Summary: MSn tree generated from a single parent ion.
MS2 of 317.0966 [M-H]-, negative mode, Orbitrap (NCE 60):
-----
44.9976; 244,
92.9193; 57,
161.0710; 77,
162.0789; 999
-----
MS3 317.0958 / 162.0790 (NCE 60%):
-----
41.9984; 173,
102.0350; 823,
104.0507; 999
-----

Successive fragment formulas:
C16H17N2O3S-, minus C7H7O2S gives C9H10N2O-
Assigned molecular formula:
C16H18N2O3S
What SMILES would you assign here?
CNC(=O)Cc1ccc(NS(=O)(=O)Cc2ccccc2)cc1
